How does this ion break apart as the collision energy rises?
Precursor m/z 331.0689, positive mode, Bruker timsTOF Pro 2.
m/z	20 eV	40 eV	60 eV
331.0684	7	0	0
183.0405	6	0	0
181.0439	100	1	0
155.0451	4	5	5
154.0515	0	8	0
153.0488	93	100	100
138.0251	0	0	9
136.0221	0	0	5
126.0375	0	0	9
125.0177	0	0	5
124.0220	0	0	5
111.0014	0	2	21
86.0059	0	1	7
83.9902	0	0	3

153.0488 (C7H9N2S+) becomes the base peak at high energy, while 181.0439 (C8H9N2OS+) holds that role at low energy.
{"adduct": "[M+H]+", "fragments": "181.0439 C8H9N2OS+, 153.0488 C7H9N2S+, 111.0014 C4H3N2S+", "formula": "C15H14N4OS2", "smiles": "O=C(Nc1nc2ccccc2s1)C1CCCN1c1nccs1"}
